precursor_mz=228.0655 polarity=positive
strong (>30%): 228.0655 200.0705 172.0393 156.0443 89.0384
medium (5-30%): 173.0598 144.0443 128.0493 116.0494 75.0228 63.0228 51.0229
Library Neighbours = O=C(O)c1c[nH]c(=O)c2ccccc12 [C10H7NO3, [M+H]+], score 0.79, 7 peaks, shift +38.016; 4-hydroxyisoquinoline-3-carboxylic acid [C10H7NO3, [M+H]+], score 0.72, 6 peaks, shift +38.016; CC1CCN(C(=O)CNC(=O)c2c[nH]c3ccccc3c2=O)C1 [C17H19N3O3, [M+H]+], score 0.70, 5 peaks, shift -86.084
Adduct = [M+H-H2O]+
Formula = C13H11NO4
Fragments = 200.0705 C12H10NO2+, 172.0393 C10H6NO2+, 156.0443 C10H6NO+, 128.0493 C9H6N+, 89.0384 C7H5+
Neutral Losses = CO (carbon monoxide) to 200.0705
Smiles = c1[nH]cc(C(=O)O)c1-c1ccc2c(c1)OCCO2
Instrument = Orbitrap ID-X, MSn scans merged into one pseudo-MS2
Collision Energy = stepped or merged NCE 20/40/45/60
